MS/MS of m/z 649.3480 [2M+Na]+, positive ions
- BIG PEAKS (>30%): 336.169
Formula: C18H23N3O2
Fragments: 336.169 C18H23N3NaO2+
Instrument: Bruker timsTOF Pro 2
Collision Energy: 20/40/60 eV combined
Ccs: 253.0
